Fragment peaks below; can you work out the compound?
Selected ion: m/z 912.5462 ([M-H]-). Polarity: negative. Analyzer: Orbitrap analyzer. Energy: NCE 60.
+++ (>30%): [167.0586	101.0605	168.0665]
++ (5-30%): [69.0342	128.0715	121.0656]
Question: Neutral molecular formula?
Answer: C51H79NO13
Question: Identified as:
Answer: Seco Rapamycin
Question: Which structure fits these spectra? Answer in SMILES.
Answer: COC(CC1CCC(C)C(O)(C(=O)C(=O)N2CCCCC2C(=O)O)O1)C(C)=CC=CC=CC(C)CC(C)C(=O)C(OC)C(O)C(C)=CC(C)C(=O)C=CC(C)CC1CCC(O)C(OC)C1
